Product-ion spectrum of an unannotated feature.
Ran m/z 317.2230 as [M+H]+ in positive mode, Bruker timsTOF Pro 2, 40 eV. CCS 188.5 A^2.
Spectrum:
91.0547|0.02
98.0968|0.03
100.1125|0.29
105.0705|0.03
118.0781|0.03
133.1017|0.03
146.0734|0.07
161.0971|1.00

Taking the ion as [M+H]+, the neutral mass is 317.2230 - 1.0073 = 316.2157 Da.
We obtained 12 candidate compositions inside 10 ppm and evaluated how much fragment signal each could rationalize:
C19H28N2O2 +2.0 ppm, 100%
C14H29ClN6 +4.7 ppm, 92%
C12H25FN8O +6.9 ppm, 33%
Result: C19H28N2O2 explains the most MS/MS signal at +2.0 ppm, RDBE 7.
Annotated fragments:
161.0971 C11H13O+, loss of C8H16N2O
146.0734 C10H10O+, loss of C9H19N2O
133.1017 C10H13+, loss of C9H16N2O2
100.1125 C6H14N+, loss of C13H15NO2
Explained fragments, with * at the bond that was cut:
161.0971 *C(=O)c1ccc(C(C)(C)C)cc1
133.1017 *c1ccc(C(C)(C)C)cc1
100.1125 *N1CCCCCC1
Result: N-[2-(azepan-1-yl)-2-oxoethyl]-4-tert-butylbenzamide | C19H28N2O2 | CC(C)(C)c1ccc(C(=O)NCC(=O)N2CCCCCC2)cc1
